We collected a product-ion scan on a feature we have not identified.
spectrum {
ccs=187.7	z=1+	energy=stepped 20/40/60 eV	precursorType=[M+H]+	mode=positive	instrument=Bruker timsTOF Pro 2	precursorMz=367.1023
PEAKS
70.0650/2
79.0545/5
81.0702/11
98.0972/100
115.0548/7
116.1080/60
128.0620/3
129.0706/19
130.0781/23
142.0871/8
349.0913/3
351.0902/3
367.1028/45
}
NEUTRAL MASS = 366.0943
PRECURSOR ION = C17H24BrN2O2+
FORMULA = C17H23BrN2O2
SMILES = CC1CC(O)CN(C(=O)NC2CC(c3ccc(Br)cc3)C2)C1
